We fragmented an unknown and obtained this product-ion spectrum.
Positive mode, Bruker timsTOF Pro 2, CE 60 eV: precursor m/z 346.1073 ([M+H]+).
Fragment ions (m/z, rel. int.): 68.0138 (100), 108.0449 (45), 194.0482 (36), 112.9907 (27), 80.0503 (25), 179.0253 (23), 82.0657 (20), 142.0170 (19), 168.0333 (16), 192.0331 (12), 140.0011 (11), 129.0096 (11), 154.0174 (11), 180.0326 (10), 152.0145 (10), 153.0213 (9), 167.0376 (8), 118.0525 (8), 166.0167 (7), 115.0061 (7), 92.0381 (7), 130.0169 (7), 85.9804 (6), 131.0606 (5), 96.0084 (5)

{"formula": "C16H16ClN5O2", "groups": "amide; aniline nitrogen; piperazine; pyrrolidine; pyrimidine; aryl chloride", "smiles": "O=C(c1conc1C1CC1)N1CC2CC1CN2c1ncc(Cl)cn1", "name": "(1S,4S)-2-(5-chloropyrimidin-2-yl)-5-(3-cyclopropyl-1,2-oxazole-4-carbonyl)-2,5-diazabicyclo[2.2.1]heptane"}
